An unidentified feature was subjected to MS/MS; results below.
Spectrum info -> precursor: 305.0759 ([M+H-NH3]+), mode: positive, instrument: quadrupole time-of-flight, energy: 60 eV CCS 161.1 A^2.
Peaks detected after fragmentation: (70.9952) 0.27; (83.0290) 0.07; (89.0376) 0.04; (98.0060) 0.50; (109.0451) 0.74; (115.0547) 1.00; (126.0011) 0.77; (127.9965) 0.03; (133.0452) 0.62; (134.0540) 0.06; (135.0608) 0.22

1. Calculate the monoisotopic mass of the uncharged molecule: 321.0947
2. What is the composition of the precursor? C15H14FN2O2S+
3. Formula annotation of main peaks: 126.0011 C5H4NOS+; 115.0547 C9H7+; 109.0451 C7H6F+
4. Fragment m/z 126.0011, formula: C5H4NOS+
5. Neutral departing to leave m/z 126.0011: C10H10FNO
6. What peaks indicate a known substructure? 109.0451 = fluorobenzyl
7. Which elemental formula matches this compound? C15H16FN3O2S
8. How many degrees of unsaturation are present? 9
9. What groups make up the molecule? amide; benzene ring; thiazole; aryl fluoride
10. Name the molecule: 2-[(4-fluorophenyl)methyl]-3-[(4-methyl-1,3-thiazol-5-yl)formamido]propanamide
11. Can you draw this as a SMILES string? Cc1ncsc1C(=O)NCC(Cc1ccc(F)cc1)C(N)=O
